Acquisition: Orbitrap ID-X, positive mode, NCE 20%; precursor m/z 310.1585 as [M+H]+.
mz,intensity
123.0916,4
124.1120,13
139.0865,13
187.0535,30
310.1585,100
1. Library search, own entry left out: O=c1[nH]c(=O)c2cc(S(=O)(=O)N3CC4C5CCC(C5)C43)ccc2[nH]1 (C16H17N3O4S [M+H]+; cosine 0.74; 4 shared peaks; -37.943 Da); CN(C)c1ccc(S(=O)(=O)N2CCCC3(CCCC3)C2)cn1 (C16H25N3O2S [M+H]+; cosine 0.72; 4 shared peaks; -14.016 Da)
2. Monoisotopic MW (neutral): 309.1511
3. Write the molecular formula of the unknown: C15H23N3O2S
4. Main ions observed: 187.0535 C7H11N2O2S+; 124.1120 C8H14N+; 123.0916 C7H11N2+
5. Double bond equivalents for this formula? 6
6. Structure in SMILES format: CN(C)c1ccc(S(=O)(=O)N2CCCC2C2CCC2)cn1
7. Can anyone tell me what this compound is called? 5-[(2-cyclobutylpyrrolidin-1-yl)sulfonyl]-N,N-dimethylpyridin-2-amine
